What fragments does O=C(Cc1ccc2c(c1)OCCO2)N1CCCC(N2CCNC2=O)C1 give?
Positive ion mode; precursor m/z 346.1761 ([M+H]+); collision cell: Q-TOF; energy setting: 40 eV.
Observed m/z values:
84.0812 = 100; 87.0551 = 2; 121.0664 = 3; 149.0608 = 85; 153.1037 = 8; 170.1295 = 97
CCS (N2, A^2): 174.9
